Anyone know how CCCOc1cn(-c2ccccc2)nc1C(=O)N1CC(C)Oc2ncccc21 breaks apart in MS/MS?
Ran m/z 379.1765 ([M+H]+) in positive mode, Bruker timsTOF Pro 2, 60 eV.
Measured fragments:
187.051:999 104.050:805 77.039:571 132.045:180 106.065:111 211.087:92 131.063:76 144.074:59 118.064:48 156.081:39 117.057:39 130.066:38 143.063:36 116.050:34 93.058:31 159.056:27
Ion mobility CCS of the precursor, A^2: 198.6
